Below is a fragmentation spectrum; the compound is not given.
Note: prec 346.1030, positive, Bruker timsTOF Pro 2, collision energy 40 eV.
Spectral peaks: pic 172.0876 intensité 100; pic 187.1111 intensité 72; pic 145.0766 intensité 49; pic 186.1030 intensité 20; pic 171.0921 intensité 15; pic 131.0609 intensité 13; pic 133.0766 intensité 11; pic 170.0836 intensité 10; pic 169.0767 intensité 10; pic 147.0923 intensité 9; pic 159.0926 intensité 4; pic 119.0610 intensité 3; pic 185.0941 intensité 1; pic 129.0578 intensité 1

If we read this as [M+H]+, the neutral should be 346.1030 - 1.0073 = 345.0957 Da.
Elemental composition C17H16FN3O2S (+2.9 ppm, RDBE 11), picked from 84 formulas within 10 ppm.
Product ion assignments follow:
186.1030 C11H12N3+, loss of C6H5FO2S
171.0921 C11H11N2+, loss of C6H6FNO2S
170.0836 C11H10N2+, loss of C6H7FNO2S
Identified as Cc1cc(C)n(-c2ccccc2NS(=O)(=O)c2cccc(F)c2)n1 (molecular formula C17H16FN3O2S).
